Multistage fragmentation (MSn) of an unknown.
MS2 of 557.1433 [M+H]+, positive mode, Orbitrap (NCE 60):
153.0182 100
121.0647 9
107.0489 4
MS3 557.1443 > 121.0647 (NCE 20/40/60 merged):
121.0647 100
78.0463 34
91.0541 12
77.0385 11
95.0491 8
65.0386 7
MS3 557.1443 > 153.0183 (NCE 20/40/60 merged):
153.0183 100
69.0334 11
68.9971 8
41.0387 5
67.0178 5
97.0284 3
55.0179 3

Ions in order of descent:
C31H25O10+ -(C23H16O9)-> C8H9O+
C31H25O10+ -(C24H20O6)-> C7H5O4+
What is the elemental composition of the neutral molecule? C31H24O10
What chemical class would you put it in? Phenylpropanoids and polyketides > Flavonoids > Biflavonoids and polyflavonoids
Write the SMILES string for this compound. COc1ccc(C2Oc3cc(O)cc(O)c3C(=O)C2C2C(=O)c3c(O)cc(O)cc3OC2c2ccc(O)cc2)cc1
Best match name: Sikokianin C
Typical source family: Thymelaeaceae
